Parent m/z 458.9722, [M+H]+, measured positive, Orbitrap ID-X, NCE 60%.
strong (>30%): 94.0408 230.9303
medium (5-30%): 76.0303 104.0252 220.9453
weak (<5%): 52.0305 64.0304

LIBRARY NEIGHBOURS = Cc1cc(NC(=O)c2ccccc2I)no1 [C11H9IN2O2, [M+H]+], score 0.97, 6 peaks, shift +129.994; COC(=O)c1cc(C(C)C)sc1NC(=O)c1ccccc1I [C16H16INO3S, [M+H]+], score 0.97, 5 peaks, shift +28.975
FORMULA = C20H11IO5
SMILES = O=C(Oc1c(-c2ccco2)oc2ccccc2c1=O)c1ccccc1I
NAME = [2-(furan-2-yl)-4-oxochromen-3-yl] 2-iodobenzoate
